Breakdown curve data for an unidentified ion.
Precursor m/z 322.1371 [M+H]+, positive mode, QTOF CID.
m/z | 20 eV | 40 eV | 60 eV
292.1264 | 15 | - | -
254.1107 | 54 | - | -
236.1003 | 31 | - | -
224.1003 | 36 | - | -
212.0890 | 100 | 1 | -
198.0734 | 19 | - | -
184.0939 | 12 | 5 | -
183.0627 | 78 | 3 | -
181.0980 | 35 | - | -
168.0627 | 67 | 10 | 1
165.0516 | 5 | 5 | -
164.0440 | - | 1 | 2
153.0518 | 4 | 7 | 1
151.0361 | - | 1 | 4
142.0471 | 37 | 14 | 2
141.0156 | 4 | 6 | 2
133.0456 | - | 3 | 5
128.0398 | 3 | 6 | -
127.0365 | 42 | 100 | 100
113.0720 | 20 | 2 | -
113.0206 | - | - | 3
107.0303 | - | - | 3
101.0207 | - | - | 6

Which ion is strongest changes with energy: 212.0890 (C11H12F2NO+) at the low end, 127.0365 (C7H5F2+) at the high end.
{"fragments": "292.1264 C15H16F2N3O+, 254.1107 C12H14F2N3O+, 236.1003 C12H12F2N3+, 224.1003 C11H12F2N3+, 212.0890 C11H12F2NO+, 198.0734 C10H10F2NO+, 184.0939 C10H12F2N+, 183.0627 C10H9F2O+", "formula": "C16H17F2N3O2", "smiles": "Fc1ccc(C2OCCC2NCc2noc(C3CC3)n2)cc1F"}
